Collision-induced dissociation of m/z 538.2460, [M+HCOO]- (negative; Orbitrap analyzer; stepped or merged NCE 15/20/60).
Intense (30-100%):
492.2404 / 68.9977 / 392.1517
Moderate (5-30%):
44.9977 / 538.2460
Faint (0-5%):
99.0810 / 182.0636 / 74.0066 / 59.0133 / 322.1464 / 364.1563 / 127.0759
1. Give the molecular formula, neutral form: C26H39NO6S
2. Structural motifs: lactone, ketone, alcohol, thiazole, epoxide
3. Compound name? Epothilone A
4. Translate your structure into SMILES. CC(=Cc1csc(C)n1)C1CC2OC2CCCC(C)C(O)C(C)C(=O)C(C)(C)C(O)CC(=O)O1
